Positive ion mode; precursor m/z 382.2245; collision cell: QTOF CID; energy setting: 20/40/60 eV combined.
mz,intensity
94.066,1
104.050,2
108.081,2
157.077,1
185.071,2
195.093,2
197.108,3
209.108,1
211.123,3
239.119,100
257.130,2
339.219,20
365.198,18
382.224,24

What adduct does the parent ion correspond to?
[M+H]+
Assigned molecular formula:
C21H27N5O2
Annotation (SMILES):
NC(=O)NC1CCN(C(=O)c2nc(-c3ccccc3)n3c2CCCCC3)CC1
